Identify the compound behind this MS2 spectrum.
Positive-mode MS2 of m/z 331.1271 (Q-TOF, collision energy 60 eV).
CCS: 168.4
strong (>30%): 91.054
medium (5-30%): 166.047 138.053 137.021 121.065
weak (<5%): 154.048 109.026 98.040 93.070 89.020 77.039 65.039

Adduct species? [M+H]+. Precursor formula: C15H18F3N2O3+. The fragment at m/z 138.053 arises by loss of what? C10H11NO3. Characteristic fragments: 91.054 = benzyl/tropylium. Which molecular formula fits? C15H17F3N2O3. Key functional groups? amide, methoxy, benzene ring, pyrrolidine, trifluoromethyl. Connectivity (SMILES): COc1ccccc1CC(=O)N1CC(C(N)=O)C(C(F)(F)F)C1.
